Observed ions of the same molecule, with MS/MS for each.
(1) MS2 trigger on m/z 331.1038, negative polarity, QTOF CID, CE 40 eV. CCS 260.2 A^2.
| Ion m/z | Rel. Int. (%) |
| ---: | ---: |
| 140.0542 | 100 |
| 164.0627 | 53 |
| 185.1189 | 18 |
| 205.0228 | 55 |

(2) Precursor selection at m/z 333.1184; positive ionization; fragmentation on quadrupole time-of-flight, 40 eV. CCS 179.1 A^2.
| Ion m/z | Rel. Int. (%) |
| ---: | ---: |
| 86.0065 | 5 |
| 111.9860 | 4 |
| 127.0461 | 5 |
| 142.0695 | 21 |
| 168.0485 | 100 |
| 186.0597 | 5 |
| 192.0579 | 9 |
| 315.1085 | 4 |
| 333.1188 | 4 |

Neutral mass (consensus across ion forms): 332.1111 from 331.1038 as [M-H]-; 332.1111 from 333.1184 as [M+H]+
Provide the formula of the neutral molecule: C16H17FN4OS
Can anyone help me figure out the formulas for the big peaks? from the [M+H]+ precursor, 315.1085 C16H16FN4S+; 192.0579 C9H7FN3O+; 168.0485 C8H10NOS+; 111.9860 C4H2NOS+
SMILES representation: Cn1c(NC(=O)c2csc(C(C)(C)C)n2)nc2cc(F)ccc21
